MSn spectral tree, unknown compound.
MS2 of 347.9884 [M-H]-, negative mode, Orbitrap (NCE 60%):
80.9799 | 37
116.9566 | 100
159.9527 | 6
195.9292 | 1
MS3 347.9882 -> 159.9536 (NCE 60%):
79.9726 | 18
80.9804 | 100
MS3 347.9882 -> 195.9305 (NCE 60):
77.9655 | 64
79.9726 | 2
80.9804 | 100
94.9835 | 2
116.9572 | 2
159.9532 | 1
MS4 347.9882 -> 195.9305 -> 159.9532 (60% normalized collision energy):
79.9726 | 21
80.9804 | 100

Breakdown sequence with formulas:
C11H11ClN3O4S2- -(C7H9ClN2O2)-> C4H2NO2S2-
C11H11ClN3O4S2- -(C7H8N2O2)-> C4H3ClNO2S2- -(ClH)-> C4H2NO2S2-
formula: C11H12ClN3O4S2
smiles: Cc1c(C(NS(=O)(=O)c2ccc(Cl)s2)C(=O)O)cnn1C
